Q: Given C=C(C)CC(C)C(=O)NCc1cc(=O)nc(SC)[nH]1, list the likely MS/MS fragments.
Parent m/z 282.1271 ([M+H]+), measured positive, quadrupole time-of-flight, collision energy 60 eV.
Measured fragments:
STRONG, 30-100%	74.006	82.030 [C4H4NO+]	83.086 [C6H11+]	127.033 [C5H7N2S+]	140.005 [C5H4N2OS+]
MEDIUM, 5-30%	77.039 [C6H5+]	91.033	91.055 [C7H7+]	94.053	94.066 [C6H8N+]	96.057 [C4H6N3+]	108.081 [C7H10N+]	113.017 [C4H5N2S+]	124.053	143.028 [C5H7N2OS+]	155.028 [C6H7N2OS+]
Collision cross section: 164.8
